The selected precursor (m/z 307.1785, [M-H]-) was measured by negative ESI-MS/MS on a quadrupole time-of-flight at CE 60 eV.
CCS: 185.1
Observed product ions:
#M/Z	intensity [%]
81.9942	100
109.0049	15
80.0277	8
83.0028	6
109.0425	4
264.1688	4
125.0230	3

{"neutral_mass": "308.1848", "precursor_ion": "C15H23N4O3-", "fragments": "109.0049 C4HN2O2-; 80.0277 C3H2N3-", "formula": "C15H24N4O3", "rdbe": "6", "smiles": "CC(C)CCC1CCN(C(=O)c2[nH]c(=O)[nH]c(=O)c2N)CC1"}
